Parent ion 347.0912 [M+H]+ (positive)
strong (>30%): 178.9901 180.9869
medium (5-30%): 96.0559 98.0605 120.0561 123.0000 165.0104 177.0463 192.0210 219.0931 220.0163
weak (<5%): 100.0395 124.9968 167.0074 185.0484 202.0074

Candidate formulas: C16H15ClN4O3 (+1.9 ppm), C15H20Cl2N2O3 (-3.4 ppm), C9H9F3N10O2 (-6.6 ppm), C13H25Cl2O4P (-8.2 ppm), C16H20ClFO3S (+9.7 ppm); 109 CHNOPSFCl formulas within 10 ppm. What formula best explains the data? C16H15ClN4O3. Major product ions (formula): 220.0163 C11H7ClNO2+, 178.9901 C9H4ClO2+, 123.0000 C7H4Cl+, 120.0561 C6H6N3+, 96.0559 C4H6N3+. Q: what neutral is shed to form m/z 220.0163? C5H9N3O. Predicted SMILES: COC1CC(c2ncn[nH]2)N(C(=O)c2cc3cc(Cl)ccc3o2)C1. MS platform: Bruker timsTOF Pro 2. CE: 40 eV. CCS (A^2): 180.9.
